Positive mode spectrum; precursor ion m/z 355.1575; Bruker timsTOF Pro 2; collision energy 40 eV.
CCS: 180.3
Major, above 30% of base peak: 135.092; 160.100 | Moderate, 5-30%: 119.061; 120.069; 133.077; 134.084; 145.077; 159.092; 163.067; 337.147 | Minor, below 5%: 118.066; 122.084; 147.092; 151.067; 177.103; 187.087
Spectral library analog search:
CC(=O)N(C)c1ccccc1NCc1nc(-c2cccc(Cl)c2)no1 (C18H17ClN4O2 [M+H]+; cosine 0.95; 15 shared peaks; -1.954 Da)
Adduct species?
[M+H]+
Which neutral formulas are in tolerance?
C15H27FO6S (-2.9 ppm), C19H19FN4O2 (+2.9 ppm), C12H24F2N6S2 (+8.6 ppm); 66 CHNOPSFCl formulas within 10 ppm
What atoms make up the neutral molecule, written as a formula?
C19H19FN4O2
Peak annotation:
160.100 C10H12N2+, 135.092 C8H11N2+, 120.069 C7H8N2+
Give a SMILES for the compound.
CC(=O)N(C)c1ccccc1NCc1nc(-c2ccc(F)c(C)c2)no1
What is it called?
N-[2-({[3-(4-fluoro-3-methylphenyl)-1,2,4-oxadiazol-5-yl]methyl}amino)phenyl]-N-methylacetamide
